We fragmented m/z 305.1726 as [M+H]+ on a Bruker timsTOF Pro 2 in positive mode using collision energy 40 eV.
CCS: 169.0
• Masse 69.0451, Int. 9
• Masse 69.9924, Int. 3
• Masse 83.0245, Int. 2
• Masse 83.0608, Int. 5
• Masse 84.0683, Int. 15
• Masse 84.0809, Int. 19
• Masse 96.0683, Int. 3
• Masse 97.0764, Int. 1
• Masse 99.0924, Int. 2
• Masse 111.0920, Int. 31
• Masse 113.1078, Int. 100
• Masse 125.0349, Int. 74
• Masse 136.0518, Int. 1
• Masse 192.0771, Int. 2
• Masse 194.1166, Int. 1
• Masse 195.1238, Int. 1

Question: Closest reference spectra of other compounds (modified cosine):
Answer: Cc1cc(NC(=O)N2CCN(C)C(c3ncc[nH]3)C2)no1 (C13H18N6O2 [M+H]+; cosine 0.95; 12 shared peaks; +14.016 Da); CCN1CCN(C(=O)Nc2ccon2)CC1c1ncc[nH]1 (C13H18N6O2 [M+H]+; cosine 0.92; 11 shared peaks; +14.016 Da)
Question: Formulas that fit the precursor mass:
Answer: C14H20N6O2 (+1.8 ppm), C14H28N2OS2 (+3.3 ppm), C14H22F6 (+9.1 ppm); 23 CHNOPSFCl formulas within 10 ppm
Question: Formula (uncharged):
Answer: C14H20N6O2
Question: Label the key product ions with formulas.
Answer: 125.0349 C5H5N2O2+, 113.1078 C6H13N2+, 111.0920 C6H11N2+
Question: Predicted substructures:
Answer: tertiary amine; urea; piperazine; imidazole
Question: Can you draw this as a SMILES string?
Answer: CCN1CCN(C(=O)Nc2cc(C)on2)CC1c1ncc[nH]1
